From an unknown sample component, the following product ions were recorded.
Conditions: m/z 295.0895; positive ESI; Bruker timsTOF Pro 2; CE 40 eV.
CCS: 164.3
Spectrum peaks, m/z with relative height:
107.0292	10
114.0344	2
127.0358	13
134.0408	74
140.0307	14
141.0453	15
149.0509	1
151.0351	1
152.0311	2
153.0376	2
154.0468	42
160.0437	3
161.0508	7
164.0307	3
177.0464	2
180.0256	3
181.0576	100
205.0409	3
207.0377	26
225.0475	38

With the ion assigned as [M+H]+, the free molecule has mass 295.0895 - 1.0073 = 294.0822.
There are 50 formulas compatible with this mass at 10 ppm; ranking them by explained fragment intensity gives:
C14H12F2N2O3 +2.1 ppm, 100%
C8H13F2N6O2P +5.6 ppm, 100%
C7H12F2N8OS -0.2 ppm, 98%
C7H9F3N8O2 +7.4 ppm, 98%
Equal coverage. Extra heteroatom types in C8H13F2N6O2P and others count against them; C14H12F2N2O3 stands (+2.1 ppm, RDBE 9).
Fragment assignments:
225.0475 C10H7F2N2O2+, loss of C4H6O
207.0377 C10H5F2N2O+, loss of C4H8O2
205.0409 C10H6FN2O2+, loss of C4H7FO
181.0576 C9H7F2N2+, loss of C5H6O3
164.0307 C9H4F2N+, loss of C5H9NO3
161.0508 C9H6FN2+, loss of C5H7FO3
141.0453 C9H5N2+, loss of C5H8F2O3
Bond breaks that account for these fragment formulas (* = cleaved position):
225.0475 *OC(=O)c1c[nH]nc1-c1c(F)cccc1F
207.0377 *C(=O)c1c[nH]nc1-c1c(F)cccc1F
181.0576 *c1c[nH]nc1-c1c(F)cccc1F
Structure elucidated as O=C(OC1CCOC1)c1c[nH]nc1-c1c(F)cccc1F; its formula is C14H12F2N2O3.
